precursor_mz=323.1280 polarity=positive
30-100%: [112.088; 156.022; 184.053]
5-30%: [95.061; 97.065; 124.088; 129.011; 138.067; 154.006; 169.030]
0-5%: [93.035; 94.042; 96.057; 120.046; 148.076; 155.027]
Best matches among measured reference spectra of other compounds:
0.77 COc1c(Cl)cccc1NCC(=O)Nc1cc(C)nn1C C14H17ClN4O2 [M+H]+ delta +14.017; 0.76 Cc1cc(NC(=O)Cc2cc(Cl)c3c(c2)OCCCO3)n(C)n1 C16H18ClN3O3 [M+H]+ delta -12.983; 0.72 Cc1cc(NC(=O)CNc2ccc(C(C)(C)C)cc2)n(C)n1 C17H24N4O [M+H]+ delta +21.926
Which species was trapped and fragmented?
[M+H]+
MONOISOTOPIC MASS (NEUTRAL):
322.1197
Which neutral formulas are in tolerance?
C12H22N2O6S (+2.7 ppm), C15H19ClN4O2 (+3.3 ppm), C14H19N4O3P (+3.9 ppm), C15H24F2OS2 (-9.1 ppm); 59 CHNOPSFCl formulas within 10 ppm
What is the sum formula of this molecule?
C15H19ClN4O2
Precursor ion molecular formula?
C15H20ClN4O2+
Calc. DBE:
8
Canonical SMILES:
CCOc1c(Cl)cccc1NCC(=O)Nc1cc(C)nn1C
MS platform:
Bruker timsTOF Pro 2
Which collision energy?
40 eV
CCS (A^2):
174.5
